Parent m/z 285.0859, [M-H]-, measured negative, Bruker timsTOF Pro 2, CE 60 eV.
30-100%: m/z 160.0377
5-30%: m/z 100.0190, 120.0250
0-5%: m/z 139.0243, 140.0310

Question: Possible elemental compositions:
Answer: C8H19N2O7P (+0.7 ppm), C13H13F3N2O2 (+0.9 ppm), C15H17ClF2O (-1.5 ppm), C16H12F2N2O (+4.9 ppm); 37 CHNOPSFCl formulas within 10 ppm
Question: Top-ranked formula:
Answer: C13H13F3N2O2
Question: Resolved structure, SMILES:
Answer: CNC(=O)C1(C(=O)Nc2cccc(C(F)(F)F)c2)CC1
